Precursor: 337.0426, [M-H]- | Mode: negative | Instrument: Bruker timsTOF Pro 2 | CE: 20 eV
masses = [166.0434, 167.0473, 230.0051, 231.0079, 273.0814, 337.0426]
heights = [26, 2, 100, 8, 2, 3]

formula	C15H15ClN2O3S
name	N-(5-chloro-1,1-dioxo-2,3-dihydro-1lambda6-benzothiophen-3-yl)-N,2-dimethyl-1H-pyrrole-3-carboxamide
smiles	c1cc2c(cc1Cl)C(N(C)C(=O)c1cc[nH]c1C)CS2(=O)=O
